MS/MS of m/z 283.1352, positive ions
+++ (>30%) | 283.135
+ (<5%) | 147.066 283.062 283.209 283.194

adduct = [M+H]+
formula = C16H15FN4
smiles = Fc1ccccc1C1CCN(c2ncnc3[nH]ccc23)C1
instrument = Orbitrap ID-X
collision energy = NCE 20%
